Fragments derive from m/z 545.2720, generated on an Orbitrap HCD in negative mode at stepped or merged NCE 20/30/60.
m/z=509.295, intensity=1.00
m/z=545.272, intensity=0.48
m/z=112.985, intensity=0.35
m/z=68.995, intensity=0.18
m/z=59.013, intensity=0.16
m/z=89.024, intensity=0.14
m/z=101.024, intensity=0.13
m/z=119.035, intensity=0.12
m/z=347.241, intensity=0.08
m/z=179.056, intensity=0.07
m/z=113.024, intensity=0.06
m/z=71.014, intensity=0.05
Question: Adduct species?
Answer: [M+Cl]-
Question: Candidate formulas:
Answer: C25H47FO7S (-0.1 ppm), C29H42N4O2S (-0.5 ppm), C26H40F2N4O4 (+1.6 ppm), C24H46O11 (-2.8 ppm); 70 CHNOPSFCl formulas within 5 ppm
Question: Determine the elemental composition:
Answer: C24H46O11
Question: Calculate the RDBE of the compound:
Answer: 2
Question: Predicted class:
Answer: Lipids and lipid-like molecules > Fatty Acyls > Fatty acyl glycosides
Question: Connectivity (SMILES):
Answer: CCCCCCCCCCCCOC1OC(CO)C(OC2OC(CO)C(O)C(O)C2O)C(O)C1O
